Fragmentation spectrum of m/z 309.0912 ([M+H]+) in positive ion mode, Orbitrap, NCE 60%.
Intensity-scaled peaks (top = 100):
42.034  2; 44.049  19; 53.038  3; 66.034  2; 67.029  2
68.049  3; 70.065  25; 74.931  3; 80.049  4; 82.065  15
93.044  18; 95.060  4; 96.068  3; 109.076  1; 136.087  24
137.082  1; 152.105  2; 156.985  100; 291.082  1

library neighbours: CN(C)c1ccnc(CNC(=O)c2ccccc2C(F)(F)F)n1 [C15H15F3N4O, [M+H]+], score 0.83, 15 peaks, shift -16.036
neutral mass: 308.0840
formula: C14H14ClFN4O
fragments: 156.985 C7H3ClFO+; 136.087 C7H10N3+; 95.060 C5H7N2+; 93.044 C5H5N2+; 44.049 C2H6N+
smiles: CN(C)c1ccnc(CNC(=O)c2c(F)cccc2Cl)n1
